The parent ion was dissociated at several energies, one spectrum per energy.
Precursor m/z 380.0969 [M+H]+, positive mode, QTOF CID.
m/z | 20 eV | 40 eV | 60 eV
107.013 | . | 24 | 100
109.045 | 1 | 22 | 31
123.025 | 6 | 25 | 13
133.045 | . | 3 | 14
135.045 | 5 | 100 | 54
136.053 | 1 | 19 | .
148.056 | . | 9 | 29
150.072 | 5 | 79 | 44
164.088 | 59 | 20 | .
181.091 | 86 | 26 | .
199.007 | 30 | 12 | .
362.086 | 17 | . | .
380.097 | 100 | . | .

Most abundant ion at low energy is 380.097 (C18H19FNO5S+); at high energy it is 107.013 (C6H3O2+).
Neutral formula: C18H18FNO5S
Output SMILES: O=S(=O)(c1ccc2c(c1)OCCO2)N1CCOC(c2ccc(F)cc2)C1
